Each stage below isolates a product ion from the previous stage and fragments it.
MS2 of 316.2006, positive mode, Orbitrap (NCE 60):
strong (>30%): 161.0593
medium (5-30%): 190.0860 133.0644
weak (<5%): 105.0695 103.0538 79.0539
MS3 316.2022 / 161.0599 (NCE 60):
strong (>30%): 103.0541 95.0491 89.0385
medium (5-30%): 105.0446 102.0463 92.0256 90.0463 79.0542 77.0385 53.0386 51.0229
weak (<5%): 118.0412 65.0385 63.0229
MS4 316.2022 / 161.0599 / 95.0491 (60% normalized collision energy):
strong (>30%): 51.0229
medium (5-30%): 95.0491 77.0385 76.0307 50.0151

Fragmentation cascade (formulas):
C18H26N3O2+, minus C8H17N3 gives C10H9O2+
1. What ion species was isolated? [M+H]+
2. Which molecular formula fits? C18H25N3O2
3. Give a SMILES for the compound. COc1ccc(C(=O)N2CC3CCCC3(N)C2)c2c1CNCC2
